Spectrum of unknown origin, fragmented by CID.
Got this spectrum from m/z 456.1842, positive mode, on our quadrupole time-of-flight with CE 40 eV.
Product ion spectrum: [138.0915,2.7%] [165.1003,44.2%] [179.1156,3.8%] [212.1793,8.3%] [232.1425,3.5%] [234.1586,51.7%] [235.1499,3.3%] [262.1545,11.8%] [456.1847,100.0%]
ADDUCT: [M+Na]+
FRAGMENTS: 234.1586 C11H21N3NaO+; 232.1425 C11H19N3NaO+; 179.1156 C8H16N2NaO+; 165.1003 C7H14N2NaO+
FORMULA: C21H28FN5O2S
GROUPS: amide, tertiary amine, benzene ring, piperazine, thiazole, aryl fluoride
SMILES: CC(C)CNC(=O)CN1CCN(CC(=O)Nc2nc(-c3ccc(F)cc3)cs2)CC1
